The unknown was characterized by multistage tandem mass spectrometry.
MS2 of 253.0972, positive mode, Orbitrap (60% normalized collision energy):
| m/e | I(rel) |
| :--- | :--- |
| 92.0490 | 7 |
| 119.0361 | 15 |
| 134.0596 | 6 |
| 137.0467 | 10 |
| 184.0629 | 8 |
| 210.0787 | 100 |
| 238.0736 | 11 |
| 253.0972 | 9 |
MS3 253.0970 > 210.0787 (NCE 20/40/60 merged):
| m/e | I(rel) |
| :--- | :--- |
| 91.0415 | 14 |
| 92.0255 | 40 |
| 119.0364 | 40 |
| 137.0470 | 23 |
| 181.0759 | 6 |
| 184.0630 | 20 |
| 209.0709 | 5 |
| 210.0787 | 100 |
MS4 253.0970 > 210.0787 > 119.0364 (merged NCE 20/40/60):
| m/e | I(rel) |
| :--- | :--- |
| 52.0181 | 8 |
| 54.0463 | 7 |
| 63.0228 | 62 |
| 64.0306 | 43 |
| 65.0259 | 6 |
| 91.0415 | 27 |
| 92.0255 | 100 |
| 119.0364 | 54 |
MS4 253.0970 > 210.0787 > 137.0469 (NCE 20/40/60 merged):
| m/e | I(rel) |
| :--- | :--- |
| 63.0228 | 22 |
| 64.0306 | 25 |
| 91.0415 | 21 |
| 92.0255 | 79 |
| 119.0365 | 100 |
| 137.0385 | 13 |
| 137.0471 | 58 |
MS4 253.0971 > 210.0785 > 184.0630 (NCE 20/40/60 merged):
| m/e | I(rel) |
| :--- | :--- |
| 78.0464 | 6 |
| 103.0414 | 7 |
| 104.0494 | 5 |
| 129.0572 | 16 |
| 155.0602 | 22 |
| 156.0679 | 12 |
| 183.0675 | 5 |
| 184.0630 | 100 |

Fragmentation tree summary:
C15H13N2O2+ -(C2H3O)-> C13H10N2O+ -(C2H2)-> C11H8N2O+
1. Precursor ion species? [M+H]+
2. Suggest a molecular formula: C15H12N2O2
3. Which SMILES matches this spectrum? COc1cccc(-c2nc(=O)c3ccccc3[nH]2)c1
